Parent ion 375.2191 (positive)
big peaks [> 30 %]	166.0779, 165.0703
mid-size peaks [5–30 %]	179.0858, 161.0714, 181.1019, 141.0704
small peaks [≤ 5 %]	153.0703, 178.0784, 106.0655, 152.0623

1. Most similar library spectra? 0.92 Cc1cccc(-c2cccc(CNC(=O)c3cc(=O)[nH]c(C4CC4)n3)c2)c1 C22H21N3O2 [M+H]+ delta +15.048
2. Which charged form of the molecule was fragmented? [M+H]+
3. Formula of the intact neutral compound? C23H26N4O
4. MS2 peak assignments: 181.1019 C14H13+; 179.0858 C14H11+; 166.0779 C13H10+; 165.0703 C13H9+; 161.0714 C9H9N2O+
5. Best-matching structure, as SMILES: Cc1ccccc1-c1ccccc1CNCC1CCn2ncc(C(N)=O)c2C1
6. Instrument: Bruker timsTOF Pro 2
7. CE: 60 eV
8. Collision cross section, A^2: 186.9
